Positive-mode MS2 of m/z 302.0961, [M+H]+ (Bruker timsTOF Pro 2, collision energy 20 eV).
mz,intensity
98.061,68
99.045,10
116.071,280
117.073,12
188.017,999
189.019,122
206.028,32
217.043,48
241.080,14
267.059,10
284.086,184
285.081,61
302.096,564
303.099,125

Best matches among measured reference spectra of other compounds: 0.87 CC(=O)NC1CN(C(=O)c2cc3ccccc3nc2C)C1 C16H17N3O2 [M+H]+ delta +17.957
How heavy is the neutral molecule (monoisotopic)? 301.0885
Formulas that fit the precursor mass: C9H14F3N3O5 (+0.9 ppm), C15H15N3O2S (+1.1 ppm), C9H18Cl2FN5O (+5.2 ppm), C9H20ClN3O4S (+8.4 ppm), C8H20N3O5PS (+9.0 ppm); 44 CHNOPSFCl formulas within 10 ppm
Best-fit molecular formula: C15H15N3O2S
What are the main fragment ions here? 284.086 C15H14N3OS+; 188.017 C10H6NOS+; 98.061 C5H8NO+
Suggested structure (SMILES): NC(=O)CC1CN(C(=O)c2ncsc2-c2ccccc2)C1
Annotated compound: 2-[1-(5-phenyl-1,3-thiazole-4-carbonyl)azetidin-3-yl]acetamide
